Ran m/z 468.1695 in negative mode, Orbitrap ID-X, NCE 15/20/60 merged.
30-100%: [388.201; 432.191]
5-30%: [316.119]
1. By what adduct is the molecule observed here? [M+Cl]-
2. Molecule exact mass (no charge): 433.2002
3. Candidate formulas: C25H27N3O4 (-0.1 ppm), C21H31F3NO3P (+1.7 ppm), C16H33ClFN3O7 (+2.3 ppm), C18H24FN9O3 (+3.4 ppm); 66 CHNOPSFCl formulas within 5 ppm
4. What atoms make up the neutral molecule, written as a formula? C25H27N3O4
5. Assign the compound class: Alkaloids and derivatives / Camptothecins
6. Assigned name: Belotecan
7. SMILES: CCC1(O)C(=O)OCc2c1cc1n(c2=O)Cc2c-1nc1ccccc1c2CCNC(C)C
